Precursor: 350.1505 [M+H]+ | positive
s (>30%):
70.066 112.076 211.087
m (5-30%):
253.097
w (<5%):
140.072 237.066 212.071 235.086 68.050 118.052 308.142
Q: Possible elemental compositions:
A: C12H21ClFN7O2 (+0.8 ppm), C20H19N3O3 (+1.7 ppm), C9H22ClF2N7O3 (-2.4 ppm); 66 CHNOPSFCl formulas within 10 ppm
Q: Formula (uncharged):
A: C20H19N3O3
Q: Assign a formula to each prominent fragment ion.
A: 253.097 C15H13N2O2+; 211.087 C13H11N2O+; 140.072 C7H10NO2+; 112.076 C6H10NO+; 70.066 C4H8N+
Q: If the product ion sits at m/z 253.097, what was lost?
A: C5H7NO
Q: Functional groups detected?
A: amide; benzene ring; pyrrolidine
Q: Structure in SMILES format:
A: CC(=O)N1CCCC1C(=O)Nc1ccc(-c2nc3ccccc3o2)cc1
Q: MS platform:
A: Bruker timsTOF Pro 2
Q: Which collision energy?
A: 40 eV
Q: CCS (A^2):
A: 189.7
